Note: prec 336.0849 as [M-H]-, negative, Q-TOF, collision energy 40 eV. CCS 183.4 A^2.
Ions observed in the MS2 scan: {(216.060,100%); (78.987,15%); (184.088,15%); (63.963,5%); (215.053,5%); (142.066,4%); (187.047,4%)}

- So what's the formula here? C15H19N3O2S2
- Structure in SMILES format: CS(=O)(=O)CCCSc1n[nH]c(-c2ccc3c(c2)CCC3)n1
